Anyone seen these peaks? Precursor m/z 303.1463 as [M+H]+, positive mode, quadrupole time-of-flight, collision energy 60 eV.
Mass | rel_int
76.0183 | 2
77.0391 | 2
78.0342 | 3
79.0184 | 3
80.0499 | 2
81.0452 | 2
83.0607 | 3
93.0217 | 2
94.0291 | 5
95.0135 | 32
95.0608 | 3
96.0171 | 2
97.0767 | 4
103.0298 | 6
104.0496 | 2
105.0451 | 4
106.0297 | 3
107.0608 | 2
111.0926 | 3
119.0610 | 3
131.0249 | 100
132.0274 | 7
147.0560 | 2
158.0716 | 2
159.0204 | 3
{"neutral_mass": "302.1379", "formula": "C15H18N4O3", "fragments": "131.0249 C7H3N2O+; 103.0298 C6H3N2+; 97.0767 C5H9N2+", "rdbe": "9", "smiles": "COCCN1CCN(c2oc(-c3ccco3)nc2C#N)CC1"}
